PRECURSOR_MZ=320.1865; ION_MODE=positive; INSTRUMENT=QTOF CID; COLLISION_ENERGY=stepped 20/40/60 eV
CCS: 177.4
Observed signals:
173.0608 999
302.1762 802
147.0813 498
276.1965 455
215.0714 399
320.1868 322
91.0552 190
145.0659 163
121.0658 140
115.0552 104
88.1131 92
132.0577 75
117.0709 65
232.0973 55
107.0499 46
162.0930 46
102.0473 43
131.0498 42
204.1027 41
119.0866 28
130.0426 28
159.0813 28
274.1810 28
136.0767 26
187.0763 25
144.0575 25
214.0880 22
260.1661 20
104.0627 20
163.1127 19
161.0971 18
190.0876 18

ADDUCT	[M+H]+
FRAGMENTS	302.1762 C18H24NO3+, 173.0608 C11H9O2+, 147.0813 C10H11O+
NEUTRAL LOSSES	H2O (water) to 302.1762
DIAGNOSTIC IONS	91.0552 = benzyl/tropylium
FORMULA	C18H25NO4
SMILES	COc1ccc(C2C(C(=O)O)CCC(=O)N2CC(C)(C)C)cc1
